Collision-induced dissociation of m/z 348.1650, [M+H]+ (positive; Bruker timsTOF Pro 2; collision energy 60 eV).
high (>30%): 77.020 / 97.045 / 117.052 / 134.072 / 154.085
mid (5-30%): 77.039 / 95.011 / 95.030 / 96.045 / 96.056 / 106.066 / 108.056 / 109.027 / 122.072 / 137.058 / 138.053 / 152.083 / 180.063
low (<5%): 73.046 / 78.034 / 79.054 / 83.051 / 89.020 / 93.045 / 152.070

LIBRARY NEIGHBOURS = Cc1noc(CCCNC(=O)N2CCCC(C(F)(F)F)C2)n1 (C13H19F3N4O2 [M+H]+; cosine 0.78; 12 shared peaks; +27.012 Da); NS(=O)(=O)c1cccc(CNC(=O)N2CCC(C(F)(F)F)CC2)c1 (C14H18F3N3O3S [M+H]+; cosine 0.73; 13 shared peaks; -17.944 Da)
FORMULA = C14H20F3N5O2
SMILES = O=C(NCc1nnc(C2CCCO2)[nH]1)N1CCCC(C(F)(F)F)C1
NAME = N-{[5-(oxolan-2-yl)-4H-1,2,4-triazol-3-yl]methyl}-3-(trifluoromethyl)piperidine-1-carboxamide
